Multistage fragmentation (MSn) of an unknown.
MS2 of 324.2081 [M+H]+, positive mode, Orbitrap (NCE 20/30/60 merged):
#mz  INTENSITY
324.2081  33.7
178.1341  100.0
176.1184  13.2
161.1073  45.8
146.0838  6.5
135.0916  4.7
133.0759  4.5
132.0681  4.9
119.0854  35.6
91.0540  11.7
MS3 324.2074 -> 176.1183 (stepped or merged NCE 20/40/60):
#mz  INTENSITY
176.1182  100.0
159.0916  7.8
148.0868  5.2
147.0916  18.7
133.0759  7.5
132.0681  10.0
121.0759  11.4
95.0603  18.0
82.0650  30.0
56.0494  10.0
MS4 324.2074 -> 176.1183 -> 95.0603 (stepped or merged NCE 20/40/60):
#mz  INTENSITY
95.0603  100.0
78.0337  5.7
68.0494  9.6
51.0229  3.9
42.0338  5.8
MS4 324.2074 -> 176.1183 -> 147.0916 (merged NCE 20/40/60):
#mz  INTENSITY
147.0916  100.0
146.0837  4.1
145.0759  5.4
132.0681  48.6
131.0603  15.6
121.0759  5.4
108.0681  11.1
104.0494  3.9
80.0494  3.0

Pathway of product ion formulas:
C20H26N3O+ -(C10H12O)-> C10H14N3+ -(C5H7N)-> C5H7N2+
C20H26N3O+ -(C10H12O)-> C10H14N3+ -(CH3N)-> C9H11N2+
Formula	C20H25N3O
Smiles	CCc1ccc(CC(=O)N2CCC(c3nccc(C)n3)CC2)cc1
